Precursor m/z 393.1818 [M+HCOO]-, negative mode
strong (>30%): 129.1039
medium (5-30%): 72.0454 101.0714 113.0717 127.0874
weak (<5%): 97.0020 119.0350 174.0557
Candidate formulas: C14H28N4O4S (+1.4 ppm), C17H27F3N2S (-3.2 ppm), C15H21FN8O (+3.9 ppm), C14H28F4N2OS (-6.5 ppm), C10H21F5N8 (+7.6 ppm); 40 CHNOPSFCl formulas within 10 ppm. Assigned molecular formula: C14H28N4O4S. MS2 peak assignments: 129.1039 C6H13N2O-, 127.0874 C6H11N2O-, 113.0717 C5H9N2O-, 101.0714 C4H9N2O-, 72.0454 C3H6NO-. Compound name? N-ethyl-2-[ethyl({[(1-methanesulfonylpiperidin-4-yl)methyl]carbamoyl})amino]acetamide. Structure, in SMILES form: CCNC(=O)CN(CC)C(=O)NCC1CCN(S(C)(=O)=O)CC1. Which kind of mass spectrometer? Bruker timsTOF Pro 2. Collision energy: 60 eV. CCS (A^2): 190.7.
